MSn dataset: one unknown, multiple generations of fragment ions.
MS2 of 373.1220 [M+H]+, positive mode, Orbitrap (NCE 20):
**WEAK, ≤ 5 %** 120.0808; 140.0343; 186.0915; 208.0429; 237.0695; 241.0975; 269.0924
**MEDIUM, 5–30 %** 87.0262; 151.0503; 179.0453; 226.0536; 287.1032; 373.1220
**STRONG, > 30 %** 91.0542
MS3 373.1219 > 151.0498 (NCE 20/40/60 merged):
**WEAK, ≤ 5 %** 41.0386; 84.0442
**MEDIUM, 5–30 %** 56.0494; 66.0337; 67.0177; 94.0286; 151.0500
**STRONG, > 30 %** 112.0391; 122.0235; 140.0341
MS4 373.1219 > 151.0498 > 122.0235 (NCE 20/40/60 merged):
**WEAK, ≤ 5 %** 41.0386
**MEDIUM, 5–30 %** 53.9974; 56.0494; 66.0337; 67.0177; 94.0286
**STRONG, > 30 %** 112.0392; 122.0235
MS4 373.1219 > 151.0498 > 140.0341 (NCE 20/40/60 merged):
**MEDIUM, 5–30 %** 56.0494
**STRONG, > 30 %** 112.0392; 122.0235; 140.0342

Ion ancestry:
C19H21N2O4S+ -(C12H14O2S)-> C7H7N2O2+ -(CH3N)-> C6H4NO2+
formula	C19H20N2O4S
smiles	O=C(CNC(=O)c1cccnc1OC1CCSC1)OCc1ccccc1
